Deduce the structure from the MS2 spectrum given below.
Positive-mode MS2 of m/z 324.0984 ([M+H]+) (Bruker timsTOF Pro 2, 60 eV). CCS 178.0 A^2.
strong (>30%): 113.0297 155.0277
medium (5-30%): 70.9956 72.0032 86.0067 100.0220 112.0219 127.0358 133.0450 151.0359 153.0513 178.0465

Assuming [M+H]+, subtracting the adduct gives 324.0984 - 1.0073 = 323.0911 Da for the neutral.
Elemental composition C15H15F2N3OS (+2.3 ppm, RDBE 9), picked from 63 formulas within 10 ppm.
Key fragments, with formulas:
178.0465 C10H6F2N+, loss of C5H10N2OS
155.0277 C6H7N2OS+, loss of C9H9F2N
153.0513 C9H7F2+, loss of C6H9N3OS
133.0450 C9H6F+, loss of C6H10FN3OS
127.0358 C7H5F2+, loss of C8H11N3OS
113.0297 C5H7NS+, loss of C10H9F2N2O
112.0219 C5H6NS+, loss of C10H10F2N2O
Identified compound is 5,8-difluoro-N-[(2-methyl-1,3-thiazol-5-yl)methyl]-1,2,3,4-tetrahydroisoquinoline-2-carboxamide; C15H15F2N3OS; Cc1ncc(CNC(=O)N2CCc3c(F)ccc(F)c3C2)s1
